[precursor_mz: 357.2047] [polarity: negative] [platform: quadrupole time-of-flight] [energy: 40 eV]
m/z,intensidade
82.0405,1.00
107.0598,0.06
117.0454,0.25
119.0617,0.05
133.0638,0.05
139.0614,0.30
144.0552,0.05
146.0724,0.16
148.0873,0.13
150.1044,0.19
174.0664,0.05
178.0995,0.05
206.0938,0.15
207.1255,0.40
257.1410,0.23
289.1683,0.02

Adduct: [M-H]-
Candidate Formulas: C18H26N6O2 (+0.7 ppm), C22H30O4 (-6.8 ppm), C18H28F6 (+6.9 ppm), C19H31FO5 (-10.0 ppm); 41 CHNOPSFCl formulas within 10 ppm
Formula: C18H26N6O2
Smiles: n1ccc(NC(=O)CN2CC(OC)CC2c2ncc[nH]2)n1C1CCCC1
